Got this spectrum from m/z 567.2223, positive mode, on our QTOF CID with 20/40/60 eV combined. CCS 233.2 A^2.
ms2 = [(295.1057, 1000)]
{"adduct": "[2M+Na]+", "formula": "C15H16N2O3", "precursor_ion": "C30H32N4NaO6+", "fragments": "295.1057 C15H16N2NaO3+"}
